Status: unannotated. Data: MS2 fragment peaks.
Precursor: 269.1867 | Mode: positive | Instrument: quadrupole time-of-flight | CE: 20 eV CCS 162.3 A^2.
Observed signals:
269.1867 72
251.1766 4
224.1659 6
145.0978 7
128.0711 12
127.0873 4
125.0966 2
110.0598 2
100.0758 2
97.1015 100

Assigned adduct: [M+H]+. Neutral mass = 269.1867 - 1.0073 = 268.1794 Da.
Within 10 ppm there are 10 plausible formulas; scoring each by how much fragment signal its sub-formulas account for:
C7H24N8OS +0.2 ppm, 80%
C14H24N2O3 +2.7 ppm, 99%
C8H25N6O2P +6.6 ppm, 82%
The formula C14H24N2O3 best accounts for the observed fragments, at +2.7 ppm and RDBE 4.
Going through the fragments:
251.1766 C14H23N2O2+, loss of water (H2O)
224.1659 C13H22NO2+, loss of formamide (or NH3 + CO) (CH3NO)
145.0978 C6H13N2O2+, loss of C8H12O
128.0711 C6H10NO2+, loss of C8H15NO
127.0873 C6H11N2O+, loss of C8H14O2
97.1015 C7H13+, loss of C7H12N2O3
Bond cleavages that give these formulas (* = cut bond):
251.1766 *C(CCC(*)C(N)=O)CNC(=O)C1(CC)CCCC1
224.1659 *C1CCC(CNC(=O)C2(CC)CCCC2)O1
145.0978 *NCC1CCC(C(N)=O)O1
128.0711 *CC1CCC(C(N)=O)O1
Confirmed: C1CCC(CC)(C(=O)NCC2CCC(C(N)=O)O2)C1 (C14H24N2O3).
